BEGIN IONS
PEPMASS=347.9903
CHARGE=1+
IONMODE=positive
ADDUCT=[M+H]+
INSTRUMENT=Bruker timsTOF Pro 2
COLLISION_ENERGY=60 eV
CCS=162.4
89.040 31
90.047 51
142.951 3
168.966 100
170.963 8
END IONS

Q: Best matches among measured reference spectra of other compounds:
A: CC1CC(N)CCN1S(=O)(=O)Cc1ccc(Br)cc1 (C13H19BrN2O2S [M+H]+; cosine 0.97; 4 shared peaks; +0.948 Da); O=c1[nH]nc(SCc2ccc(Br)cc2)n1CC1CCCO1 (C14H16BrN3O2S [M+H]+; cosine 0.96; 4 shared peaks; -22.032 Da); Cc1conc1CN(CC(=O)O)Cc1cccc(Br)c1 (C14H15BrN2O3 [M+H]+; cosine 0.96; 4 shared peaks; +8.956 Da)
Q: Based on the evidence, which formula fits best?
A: C12H14BrNO4S
Q: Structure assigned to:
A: (2S)-1-(5-bromo-2-methylbenzenesulfonyl)pyrrolidine-2-carboxylic acid
Q: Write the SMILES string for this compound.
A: Cc1ccc(Br)cc1S(=O)(=O)N1CCCC1C(=O)O
